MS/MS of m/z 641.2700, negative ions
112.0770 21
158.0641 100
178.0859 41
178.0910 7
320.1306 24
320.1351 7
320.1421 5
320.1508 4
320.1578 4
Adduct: [2M-H]-
Formula: C17H23NO3S
Fragments: 178.0859 C10H12NO2-, 158.0641 C7H12NOS-, 112.0770 C6H10NO-
Smiles: Cc1ccccc1C(CC(=O)O)NC(=O)CC1CCSCC1
Instrument: Bruker timsTOF Pro 2
Collision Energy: 60 eV
Ccs: 253.2
